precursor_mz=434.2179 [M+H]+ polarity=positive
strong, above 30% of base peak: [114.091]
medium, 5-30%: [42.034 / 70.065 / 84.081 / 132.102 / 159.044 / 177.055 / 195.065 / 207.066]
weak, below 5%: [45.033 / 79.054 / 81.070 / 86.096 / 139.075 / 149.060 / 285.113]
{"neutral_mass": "433.2101", "formula": "C23H31NO7", "fragments": "195.065 C10H11O4+; 114.091 C6H12NO+; 70.065 C4H8N+", "smiles": "COc1c(C)c2c(c(O)c1CC=C(C)CCC(=O)OCCN1CCOCC1)C(=O)OC2", "name": "mycophenolate mofetil", "instrument": "Orbitrap ID-X", "collision_energy": "NCE 60"}
